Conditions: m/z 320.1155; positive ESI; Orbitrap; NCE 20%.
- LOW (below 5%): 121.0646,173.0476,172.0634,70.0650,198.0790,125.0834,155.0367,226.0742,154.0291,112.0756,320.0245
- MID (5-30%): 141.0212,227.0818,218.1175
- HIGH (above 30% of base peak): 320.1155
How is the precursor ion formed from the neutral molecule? [M+H]+. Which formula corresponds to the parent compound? C16H18ClN3O2. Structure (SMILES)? CC(Oc1ccccc1)C(=O)N1CC(Cn2cc(Cl)cn2)C1.
